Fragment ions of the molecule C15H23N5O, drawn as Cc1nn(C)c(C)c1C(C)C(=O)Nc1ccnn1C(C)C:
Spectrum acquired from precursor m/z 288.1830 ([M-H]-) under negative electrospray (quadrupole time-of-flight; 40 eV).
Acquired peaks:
#Mass,rel. int.,label
82.0417,100,C3H4N3-
246.1361,24,C12H16N5O-
108.0204,15,C4H2N3O-
288.1834,10,C15H22N5O-
124.0879,3,C6H10N3-
148.0640,2,
163.0875,2,C9H11N2O-
